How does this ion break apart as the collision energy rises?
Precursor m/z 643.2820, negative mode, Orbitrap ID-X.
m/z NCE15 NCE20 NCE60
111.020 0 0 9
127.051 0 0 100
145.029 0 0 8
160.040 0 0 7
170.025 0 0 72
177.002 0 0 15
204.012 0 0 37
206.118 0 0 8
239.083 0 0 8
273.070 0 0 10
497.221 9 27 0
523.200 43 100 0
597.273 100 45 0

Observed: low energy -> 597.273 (C31H41N4O6S-) base peak; high energy -> 127.051 (C5H7N2O2-) base peak.
Give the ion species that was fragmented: [M+HCOO]-
Which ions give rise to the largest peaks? 597.273 C31H41N4O6S-, 204.012 C10H6NO2S-, 127.051 C5H7N2O2-
Which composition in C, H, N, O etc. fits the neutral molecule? C31H42N4O6S
Structure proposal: CC(C(=O)NC(C(=O)N1CCCC1c1nc(C(=O)c2cccc(O)c2)cs1)C1CCCCC1)N(C)C(=O)OC(C)(C)C
What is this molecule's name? cIAP1 ligand 1
